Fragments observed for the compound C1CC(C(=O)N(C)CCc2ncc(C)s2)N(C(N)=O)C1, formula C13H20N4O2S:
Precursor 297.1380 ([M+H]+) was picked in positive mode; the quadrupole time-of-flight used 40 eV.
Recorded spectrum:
# mass	Int.
70.066	0.41
73.012	0.08
95.061	0.02
113.072	0.21
114.038	1.00
121.084	0.03
123.093	0.41
126.038	0.73
129.102	0.05
157.081	0.14
174.107	0.02
183.059	0.24
